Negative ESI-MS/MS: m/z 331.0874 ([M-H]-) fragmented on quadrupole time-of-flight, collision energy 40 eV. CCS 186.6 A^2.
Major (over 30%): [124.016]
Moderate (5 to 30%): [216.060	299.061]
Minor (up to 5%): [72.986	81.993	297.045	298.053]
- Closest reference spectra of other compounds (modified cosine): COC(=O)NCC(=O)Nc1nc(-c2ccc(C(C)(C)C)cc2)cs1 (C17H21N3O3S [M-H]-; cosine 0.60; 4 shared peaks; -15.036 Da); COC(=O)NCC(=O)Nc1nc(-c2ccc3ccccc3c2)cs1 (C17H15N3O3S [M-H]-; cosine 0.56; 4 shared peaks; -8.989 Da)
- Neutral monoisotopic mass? 332.0943
- Possible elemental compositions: C16H22Cl2O3 (+0.2 ppm), C15H16N4O3S (+1.1 ppm), C11H21FO8S (+1.7 ppm), C10H17ClN8OS (+3.7 ppm), C12H14F2N4O5 (+4.4 ppm); 80 CHNOPSFCl formulas within 10 ppm
- What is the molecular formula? C15H16N4O3S
- Annotate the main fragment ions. 299.061 C14H11N4O2S-, 216.060 C11H10N3S-
- Please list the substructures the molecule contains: amide, methoxy, carbamate, benzene ring
- Please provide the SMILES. COC(=O)NCC(=O)Nc1nnc(C2(c3ccccc3)CC2)s1
